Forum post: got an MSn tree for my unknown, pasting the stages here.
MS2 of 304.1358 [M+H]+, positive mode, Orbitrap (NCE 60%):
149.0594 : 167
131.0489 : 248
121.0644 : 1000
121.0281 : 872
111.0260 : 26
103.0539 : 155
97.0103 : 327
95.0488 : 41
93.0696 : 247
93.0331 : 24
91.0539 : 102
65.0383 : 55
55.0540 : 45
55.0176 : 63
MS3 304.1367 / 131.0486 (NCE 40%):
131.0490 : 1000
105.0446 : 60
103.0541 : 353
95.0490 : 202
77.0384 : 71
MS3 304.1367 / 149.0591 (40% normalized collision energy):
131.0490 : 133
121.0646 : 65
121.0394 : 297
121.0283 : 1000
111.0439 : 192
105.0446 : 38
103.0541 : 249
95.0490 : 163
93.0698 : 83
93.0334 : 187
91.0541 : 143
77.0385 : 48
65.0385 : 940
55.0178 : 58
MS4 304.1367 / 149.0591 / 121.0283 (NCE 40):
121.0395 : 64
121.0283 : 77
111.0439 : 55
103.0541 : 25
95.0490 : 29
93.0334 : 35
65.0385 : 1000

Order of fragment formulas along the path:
C17H22NO2S+, minus C8H15NOS gives C9H7O+
C17H22NO2S+, minus C8H13NS gives C9H9O2+, minus C2H4 gives C7H5O2+
Question: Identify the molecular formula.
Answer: C17H21NO2S
Question: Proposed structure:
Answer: CCOc1ccccc1C(=O)NCC(C)(C)c1ccsc1
